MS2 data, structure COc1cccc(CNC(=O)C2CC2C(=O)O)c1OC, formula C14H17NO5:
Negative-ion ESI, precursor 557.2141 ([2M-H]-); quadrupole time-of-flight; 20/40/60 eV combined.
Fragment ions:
278.103=999, 142.051=282, 234.114=58, 150.055=30
Collision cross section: 227.6
